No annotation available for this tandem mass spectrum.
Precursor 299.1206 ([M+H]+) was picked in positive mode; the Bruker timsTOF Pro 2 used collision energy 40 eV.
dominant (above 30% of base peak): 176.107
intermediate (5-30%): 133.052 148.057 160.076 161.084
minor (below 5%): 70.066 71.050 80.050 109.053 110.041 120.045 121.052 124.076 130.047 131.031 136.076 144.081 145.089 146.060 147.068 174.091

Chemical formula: C14H16F2N2O3
Functional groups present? amide, lactam, methoxy, benzene ring
Structure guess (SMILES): COc1ccccc1N1CCCC(NC(=O)C(F)F)C1=O
Compound: 2,2-difluoro-N-[1-(2-methoxyphenyl)-2-oxopiperidin-3-yl]acetamide
